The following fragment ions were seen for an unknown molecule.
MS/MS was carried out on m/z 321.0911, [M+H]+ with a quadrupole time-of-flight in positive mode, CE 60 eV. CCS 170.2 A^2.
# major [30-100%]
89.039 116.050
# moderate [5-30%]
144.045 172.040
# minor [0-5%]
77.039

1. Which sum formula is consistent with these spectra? C15H16N2O4S
2. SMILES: CS(=O)(=O)C1CCN(C(=O)c2coc(-c3ccccc3)n2)C1
3. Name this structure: 4-(3-methanesulfonylpyrrolidine-1-carbonyl)-2-phenyl-1,3-oxazole
